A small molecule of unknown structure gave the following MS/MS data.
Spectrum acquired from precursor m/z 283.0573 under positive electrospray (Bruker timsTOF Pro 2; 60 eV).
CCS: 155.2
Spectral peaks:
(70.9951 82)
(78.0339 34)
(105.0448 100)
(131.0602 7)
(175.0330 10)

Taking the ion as [M+H]+, the neutral mass is 283.0573 - 1.0073 = 282.0500 Da.
Accurate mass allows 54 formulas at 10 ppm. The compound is C12H14N2O2S2 (+1.3 ppm, 7 rings plus double bonds).
Formulas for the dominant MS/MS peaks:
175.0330 C9H7N2S+, loss of C3H8O2S
78.0339 C5H4N+, loss of C7H11NO2S2
70.9951 C3H3S+, loss of C9H12N2O2S
The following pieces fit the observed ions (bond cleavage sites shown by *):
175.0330 *Cc1csc(-c2ccccn2)n1
78.0339 *c1ccccn1
It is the C12H14N2O2S2 compound drawn as c1(-c2nc(CSCC(O)CO)cs2)ccccn1.
